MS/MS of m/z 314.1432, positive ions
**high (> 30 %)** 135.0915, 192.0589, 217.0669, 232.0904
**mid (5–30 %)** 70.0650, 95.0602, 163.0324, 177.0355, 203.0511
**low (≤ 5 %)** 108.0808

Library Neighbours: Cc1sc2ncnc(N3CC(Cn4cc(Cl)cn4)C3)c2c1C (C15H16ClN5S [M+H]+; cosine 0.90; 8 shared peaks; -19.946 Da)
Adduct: [M+H]+
Formula: C16H19N5S
Fragments: 232.0904 C12H14N3S+; 217.0669 C11H11N3S+; 192.0589 C9H10N3S+; 177.0355 C8H7N3S+; 163.0324 C8H7N2S+; 135.0915 C8H11N2+; 95.0602 C5H7N2+; 70.0650 C4H8N+
Smiles: CCc1cc2c(N3CC(Cn4cc(C)cn4)C3)ncnc2s1
Instrument: Orbitrap ID-X
Collision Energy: NCE 60%
